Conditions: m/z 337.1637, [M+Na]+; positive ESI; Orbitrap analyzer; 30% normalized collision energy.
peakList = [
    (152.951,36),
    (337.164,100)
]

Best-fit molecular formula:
C17H22N4O2
Anyone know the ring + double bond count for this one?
9
